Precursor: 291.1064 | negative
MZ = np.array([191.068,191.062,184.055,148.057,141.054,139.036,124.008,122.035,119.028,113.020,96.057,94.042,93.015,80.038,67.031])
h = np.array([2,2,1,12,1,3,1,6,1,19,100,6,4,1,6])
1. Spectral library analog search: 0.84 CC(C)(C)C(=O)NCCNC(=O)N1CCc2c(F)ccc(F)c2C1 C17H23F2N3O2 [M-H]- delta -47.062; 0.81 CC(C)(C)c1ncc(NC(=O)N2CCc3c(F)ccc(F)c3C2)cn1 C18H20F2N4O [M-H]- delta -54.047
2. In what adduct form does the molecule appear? [M-H]-
3. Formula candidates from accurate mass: C14H14F2N4O (+0.4 ppm), C16H18ClFN2 (-2.0 ppm), C9H12N10O2 (-2.7 ppm), C11H15F3N4O2 (-3.5 ppm); 32 CHNOPSFCl formulas within 10 ppm
4. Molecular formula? C14H14F2N4O
5. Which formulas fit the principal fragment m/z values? 148.057 C9H7FN-, 122.035 C5H4N3O-, 113.020 C6H3F2-, 96.057 C4H6N3-
6. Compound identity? 5,8-difluoro-N-[(1H-pyrazol-3-yl)methyl]-1,2,3,4-tetrahydroisoquinoline-2-carboxamide
7. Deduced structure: O=C(NCc1cc[nH]n1)N1CCc2c(F)ccc(F)c2C1
8. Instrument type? Bruker timsTOF Pro 2
9. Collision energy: 40 eV
10. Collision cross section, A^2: 165.2
